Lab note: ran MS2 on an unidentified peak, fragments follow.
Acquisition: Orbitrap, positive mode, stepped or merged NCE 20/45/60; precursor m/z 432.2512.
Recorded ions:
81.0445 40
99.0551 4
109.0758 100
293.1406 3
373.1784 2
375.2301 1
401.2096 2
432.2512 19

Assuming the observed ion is [M+H]+, M is 432.2512 - 1.0073 = 431.2439 Da.
5 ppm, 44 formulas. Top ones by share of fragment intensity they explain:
C24H29N7O +1.3 ppm, 100%
C21H30FN7O2 -1.3 ppm, 100%
C16H30F5N7O +1.7 ppm, 100%
C20H34FN3O6 +1.8 ppm, 100%
Fragment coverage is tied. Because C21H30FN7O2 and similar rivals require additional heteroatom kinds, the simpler C24H29N7O is chosen (+1.3 ppm; RDBE 14).
Going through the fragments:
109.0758 C6H9N2+, loss of C18H21N5O
81.0445 C4H5N2+, loss of C20H25N5O
Thus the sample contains CBP/p300-IN-3 (C24H29N7O), drawn as CCN(CC)c1ccc(-c2nc3cc(C(=O)NC)ccc3n2Cc2ccn(CC)n2)cn1.
